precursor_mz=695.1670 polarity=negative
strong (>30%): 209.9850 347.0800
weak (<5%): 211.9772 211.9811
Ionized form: [2M-H]-. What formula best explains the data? C13H15F3N4O2S. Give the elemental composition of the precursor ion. C26H29F6N8O4S2-. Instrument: Bruker timsTOF Pro 2. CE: 40 eV. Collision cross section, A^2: 226.9.
